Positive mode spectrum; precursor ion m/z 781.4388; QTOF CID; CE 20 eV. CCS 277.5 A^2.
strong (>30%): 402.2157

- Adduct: [2M+Na]+
- Assigned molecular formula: C23H29N3O2
- formula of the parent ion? C46H58N6NaO4+
- Major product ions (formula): 402.2157 C23H29N3NaO2+
